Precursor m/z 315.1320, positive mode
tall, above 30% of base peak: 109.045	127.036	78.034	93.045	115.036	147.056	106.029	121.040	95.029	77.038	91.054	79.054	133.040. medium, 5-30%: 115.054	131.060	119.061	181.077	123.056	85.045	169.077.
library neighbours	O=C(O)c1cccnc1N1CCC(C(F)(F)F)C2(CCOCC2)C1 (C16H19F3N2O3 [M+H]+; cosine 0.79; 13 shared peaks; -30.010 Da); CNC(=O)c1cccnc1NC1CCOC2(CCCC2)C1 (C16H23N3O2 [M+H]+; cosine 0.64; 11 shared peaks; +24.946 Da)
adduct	[M+H]+
formula	C15H17F3N2O2
fragments	147.056 C8H7N2O+; 127.036 C7H5F2+; 115.036 C6H5F2+; 109.045 C7H6F+; 106.029 C6H4NO+; 95.029 C6H4F+; 93.045 C5H5N2+; 78.034 C5H4N+
groups	carboxylic acid; pyridine; piperidine; trifluoromethyl
smiles	C1CCC12CN(c1ncccc1C(=O)O)CCC2C(F)(F)F
instrument	Bruker timsTOF Pro 2
collision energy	60 eV
ccs	164.1
